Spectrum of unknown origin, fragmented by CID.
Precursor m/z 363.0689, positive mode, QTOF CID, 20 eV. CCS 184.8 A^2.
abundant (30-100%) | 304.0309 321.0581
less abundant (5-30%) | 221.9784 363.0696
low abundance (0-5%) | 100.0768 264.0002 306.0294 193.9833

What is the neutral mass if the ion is [M+H]+? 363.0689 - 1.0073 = 362.0616 Da.
153 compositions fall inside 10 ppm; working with C16H15ClN4O2S (+3.3 ppm; RDBE 11).
Fragment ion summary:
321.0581 C14H14ClN4OS+, loss of ketene (C2H2O)
304.0309 C14H11ClN3OS+, loss of C2H5NO
100.0768 C5H10NO+, loss of C11H6ClN3OS
Compound: N-(2-{5-[2-(2-chlorophenyl)-1,3-thiazol-5-yl]-1,2,4-oxadiazol-3-yl}propan-2-yl)acetamide. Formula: C16H15ClN4O2S. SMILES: c1cccc(Cl)c1-c1ncc(-c2nc(C(C)(C)NC(C)=O)no2)s1.
